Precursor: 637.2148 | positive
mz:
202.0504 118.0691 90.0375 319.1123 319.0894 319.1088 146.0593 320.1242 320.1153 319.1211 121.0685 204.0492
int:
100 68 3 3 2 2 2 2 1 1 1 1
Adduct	[2M+H]+
Neutral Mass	318.1038
Formula	C16H18N2O3S
Fragments	202.0504 C11H8NO3+; 118.0691 C5H12NS+; 90.0375 C3H8NS+
Smiles	COc1ccc2c(O)c(C(=O)N3CCCSCC3)cnc2c1
Instrument	Bruker timsTOF Pro 2
Collision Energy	60 eV
Ccs	249.3
